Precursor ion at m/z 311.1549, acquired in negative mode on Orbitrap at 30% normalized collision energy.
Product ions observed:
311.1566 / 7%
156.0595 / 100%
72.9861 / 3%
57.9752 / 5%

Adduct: [M-H]-
Neutral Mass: 312.1620
Precursor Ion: C14H23N4O2S-
Fragments: 156.0595 C6H10N3S-
Formula: C14H24N4O2S
Rdbe: 5
Groups: urea
Smiles: CC1(C)CC(NC(=O)Nc2nnc(C(C)(C)C)s2)CCO1
